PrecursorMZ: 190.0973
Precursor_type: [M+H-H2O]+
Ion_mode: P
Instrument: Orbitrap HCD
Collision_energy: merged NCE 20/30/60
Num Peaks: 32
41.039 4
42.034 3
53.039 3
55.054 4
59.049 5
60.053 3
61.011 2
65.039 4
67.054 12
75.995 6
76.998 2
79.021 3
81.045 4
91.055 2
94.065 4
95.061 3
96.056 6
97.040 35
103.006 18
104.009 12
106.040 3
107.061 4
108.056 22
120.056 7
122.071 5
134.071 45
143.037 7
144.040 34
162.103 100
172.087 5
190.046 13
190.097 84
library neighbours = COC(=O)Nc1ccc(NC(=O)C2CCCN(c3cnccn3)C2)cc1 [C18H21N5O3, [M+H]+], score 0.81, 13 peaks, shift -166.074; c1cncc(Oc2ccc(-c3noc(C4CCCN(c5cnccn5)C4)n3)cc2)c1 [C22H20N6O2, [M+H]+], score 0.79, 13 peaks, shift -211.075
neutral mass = 207.1008
formula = C10H13N3O2
precursor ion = C10H12N3O+
fragments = 162.103 C9H12N3+; 134.071 C7H8N3+; 120.056 C6H6N3+; 108.056 C5H6N3+; 67.054 C5H7+
smiles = O=C(O)C1CCCN(c2ncccn2)C1
